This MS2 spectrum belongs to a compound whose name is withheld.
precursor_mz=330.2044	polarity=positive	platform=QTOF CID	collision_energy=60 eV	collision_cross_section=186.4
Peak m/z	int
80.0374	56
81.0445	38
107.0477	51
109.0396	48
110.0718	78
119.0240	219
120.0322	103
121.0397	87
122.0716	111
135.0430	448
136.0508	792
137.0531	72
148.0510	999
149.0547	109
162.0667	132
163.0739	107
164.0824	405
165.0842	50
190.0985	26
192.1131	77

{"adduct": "[M+H]+", "formula": "C16H23N7O", "smiles": "CCN(CC)c1ccc(NC(=O)NCc2nncn2C2CC2)cn1"}
